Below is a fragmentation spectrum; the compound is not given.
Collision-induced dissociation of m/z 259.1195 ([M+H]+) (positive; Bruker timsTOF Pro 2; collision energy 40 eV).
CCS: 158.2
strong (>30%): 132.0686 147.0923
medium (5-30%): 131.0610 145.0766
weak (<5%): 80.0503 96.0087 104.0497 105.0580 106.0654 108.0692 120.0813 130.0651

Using [M+H]+, the arithmetic 259.1195 - 1.0073 gives 258.1122 Da for M.
Formula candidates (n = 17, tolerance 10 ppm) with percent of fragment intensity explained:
C13H14N4O2 +2.1 ppm, 98%
C10H15FN4O3 -2.3 ppm, 79%
C11H19N2O3P -4.3 ppm, 79%
C8H15ClN8 +5.4 ppm, 55%
Fragment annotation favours C13H14N4O2, with a +2.1 ppm error and RDBE of 9.
So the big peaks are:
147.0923 C9H11N2+, loss of C4H4N2O2
145.0766 C9H9N2+, loss of C4H6N2O2
132.0686 C8H8N2+, loss of C5H7N2O2
131.0610 C8H7N2+, loss of C5H8N2O2
Annotated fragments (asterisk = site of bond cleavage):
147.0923 *C(c1nccc(C)n1)C1CC1
145.0766 *C(c1nccc(C)n1)C1CC1
132.0686 *c1ccnc(C(*)C2CC2)n1
131.0610 *c1ccnc(C(*)C2CC2)n1
Result: N-[cyclopropyl(4-methylpyrimidin-2-yl)methyl]-1,2-oxazole-3-carboxamide | C13H14N4O2 | Cc1ccnc(C(NC(=O)c2ccon2)C2CC2)n1
